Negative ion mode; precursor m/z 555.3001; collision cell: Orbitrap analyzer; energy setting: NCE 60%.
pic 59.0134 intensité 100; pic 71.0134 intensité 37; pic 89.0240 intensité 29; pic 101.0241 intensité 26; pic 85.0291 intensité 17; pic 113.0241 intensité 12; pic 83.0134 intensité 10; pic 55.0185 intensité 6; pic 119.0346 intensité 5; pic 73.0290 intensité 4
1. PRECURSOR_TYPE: [M+HCOO]-
2. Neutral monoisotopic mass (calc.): 510.3040
3. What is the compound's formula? C24H46O11
4. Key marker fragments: 113.0241 = hexuronic-acid or hexose ring fragment; 59.0134 = acetate or sugar cross-ring ion
5. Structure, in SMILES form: OC1C(OCCCCCCCCCCCC)OC(CO)C(OC2OC(CO)C(O)C(O)C2O)C1O
